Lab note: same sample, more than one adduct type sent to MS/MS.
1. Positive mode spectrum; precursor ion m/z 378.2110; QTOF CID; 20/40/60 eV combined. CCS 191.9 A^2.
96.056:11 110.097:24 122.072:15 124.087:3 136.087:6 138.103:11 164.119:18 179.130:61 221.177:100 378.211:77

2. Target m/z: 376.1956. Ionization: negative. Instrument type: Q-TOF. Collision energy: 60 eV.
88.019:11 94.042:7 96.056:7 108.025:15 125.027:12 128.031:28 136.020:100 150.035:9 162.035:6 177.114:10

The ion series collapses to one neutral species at 377.2037 from 378.2110 as [M+H]+, 377.2029 from 376.1956 as [M-H]-.
{"formula": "C19H25F2N5O", "fragments": "from the [M-H]- precursor, 177.114 C9H13N4-; 136.020 C7H3FNO-; 128.031 C6H4F2N-; 108.025 C6H3FN-; 88.019 C6H2N-", "smiles": "CC(C(=O)Nc1cc(F)ccc1F)N1CCCC(c2nncn2C(C)C)C1"}
